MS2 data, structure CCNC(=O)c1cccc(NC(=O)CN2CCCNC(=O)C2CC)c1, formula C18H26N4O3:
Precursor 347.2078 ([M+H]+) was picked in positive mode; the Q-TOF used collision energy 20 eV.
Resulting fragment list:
72.081,0.11 C4H10N+
127.123,0.10 C7H15N2+
155.118,0.07 C8H15N2O+
203.082,0.07 C11H11N2O2+
248.140,1.00 C13H18N3O2+
276.171,0.30 C15H22N3O2+
319.213,0.82 C17H27N4O2+
347.209,0.10 C18H27N4O3+
Collision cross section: 185.5
